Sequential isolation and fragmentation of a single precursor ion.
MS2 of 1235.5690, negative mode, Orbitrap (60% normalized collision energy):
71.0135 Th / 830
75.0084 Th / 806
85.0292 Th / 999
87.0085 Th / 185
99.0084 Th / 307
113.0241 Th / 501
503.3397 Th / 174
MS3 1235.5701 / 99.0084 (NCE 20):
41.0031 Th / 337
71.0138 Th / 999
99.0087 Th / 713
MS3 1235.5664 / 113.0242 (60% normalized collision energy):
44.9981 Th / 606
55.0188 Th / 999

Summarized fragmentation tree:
C58H91O28-, minus C54H88O25 gives C4H3O3-
C58H91O28-, minus C53H86O25 gives C5H5O3-
adduct: [M-H]-
formula: C58H92O28
class: Terpene glycosides
name: Butyroside C
smiles: CC1OC(OC2C(O)COC(OC3C(C)OC(OC4C(OC(=O)C56CCC(C)(C)CC5C5=CCC7C8(C)CC(O)C(OC9OC(C(=O)O)C(O)C(O)C9O)C(C)(CO)C8C(O)CC7(C)C5(C)CC6)OCC(O)C4O)C(O)C3O)C2O)C(O)C(O)C1O
main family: Sapotaceae
